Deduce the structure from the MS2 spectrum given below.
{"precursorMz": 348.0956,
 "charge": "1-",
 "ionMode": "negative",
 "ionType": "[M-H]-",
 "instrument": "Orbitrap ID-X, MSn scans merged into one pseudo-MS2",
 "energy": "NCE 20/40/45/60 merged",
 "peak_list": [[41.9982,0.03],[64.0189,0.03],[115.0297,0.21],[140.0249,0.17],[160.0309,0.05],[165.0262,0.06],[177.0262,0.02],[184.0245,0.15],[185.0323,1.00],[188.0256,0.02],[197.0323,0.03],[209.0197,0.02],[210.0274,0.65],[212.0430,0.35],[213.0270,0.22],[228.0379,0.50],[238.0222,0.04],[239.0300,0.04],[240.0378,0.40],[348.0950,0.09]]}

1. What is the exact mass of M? 349.1038
2. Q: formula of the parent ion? C17H13F3N3O2-
3. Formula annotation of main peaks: 212.0430 C9H5F3N3-, 210.0274 C9H3F3N3-, 185.0323 C8H4F3N2-
4. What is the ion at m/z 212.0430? C9H5F3N3-
5. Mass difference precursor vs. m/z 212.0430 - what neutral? C8H8O2
6. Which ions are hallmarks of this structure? 41.9982 = cyanate
7. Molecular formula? C17H14F3N3O2
8. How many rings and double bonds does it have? 11
9. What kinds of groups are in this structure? amide; phenol; benzene ring; imidazole; trifluoromethyl
10. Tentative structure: O=C(NCCc1ccc(O)cc1)c1ccc2nc(C(F)(F)F)[nH]c2c1
